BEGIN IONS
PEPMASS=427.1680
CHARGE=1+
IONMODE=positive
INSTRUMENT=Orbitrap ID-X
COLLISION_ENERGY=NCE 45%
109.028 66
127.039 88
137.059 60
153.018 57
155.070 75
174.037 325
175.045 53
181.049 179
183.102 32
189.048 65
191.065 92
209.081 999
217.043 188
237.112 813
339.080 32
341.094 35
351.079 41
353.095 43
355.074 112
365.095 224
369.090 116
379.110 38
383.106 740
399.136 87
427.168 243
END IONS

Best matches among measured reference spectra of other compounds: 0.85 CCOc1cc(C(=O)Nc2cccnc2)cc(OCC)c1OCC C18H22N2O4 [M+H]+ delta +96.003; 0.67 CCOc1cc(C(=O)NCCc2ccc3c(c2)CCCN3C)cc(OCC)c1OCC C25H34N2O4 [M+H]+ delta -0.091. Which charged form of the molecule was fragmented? [M+H]+. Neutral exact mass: 426.1613. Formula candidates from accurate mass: C23H26N2O4S (-1.4 ppm), C23H32ClFS2 (-2.5 ppm), C16H28F5O5P (+3.0 ppm), C17H31ClN2O6S (+3.7 ppm), C15H26Cl2F2N8 (-4.3 ppm); 96 CHNOPSFCl formulas within 5 ppm. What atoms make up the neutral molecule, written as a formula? C23H26N2O4S. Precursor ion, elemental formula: C23H27N2O4S+. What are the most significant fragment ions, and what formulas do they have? 383.106 C20H19N2O4S+, 237.112 C13H17O4+, 209.081 C11H13O4+. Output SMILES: CCOc1cc(C(=O)NCc2cncc(-c3ccsc3)c2)cc(OCC)c1OCC.
